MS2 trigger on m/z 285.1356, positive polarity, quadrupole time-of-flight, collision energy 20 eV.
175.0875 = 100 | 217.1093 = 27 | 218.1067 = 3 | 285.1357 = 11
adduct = [M+H]+
candidate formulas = C14H21ClN2O2 (-2.9 ppm), C15H16N4O2 (+3.5 ppm), C12H22F2O3S (+9.0 ppm); 26 CHNOPSFCl formulas within 10 ppm
formula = C15H16N4O2
precursor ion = C15H17N4O2+
smiles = CCn1c(=O)n(Cc2noc(C3CC3)n2)c2ccccc21
